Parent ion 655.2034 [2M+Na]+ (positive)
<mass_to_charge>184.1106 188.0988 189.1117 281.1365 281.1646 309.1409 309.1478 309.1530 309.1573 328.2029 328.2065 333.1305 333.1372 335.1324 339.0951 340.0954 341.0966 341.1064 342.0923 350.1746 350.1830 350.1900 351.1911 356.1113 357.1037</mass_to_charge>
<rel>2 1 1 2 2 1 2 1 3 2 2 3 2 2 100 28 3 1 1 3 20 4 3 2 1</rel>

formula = C14H18F2N2O2S
smiles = CN(C)c1cccc(S(=O)(=O)N2CC3(CCC3(F)F)C2)c1
instrument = Bruker timsTOF Pro 2
collision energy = 40 eV
ccs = 255.4
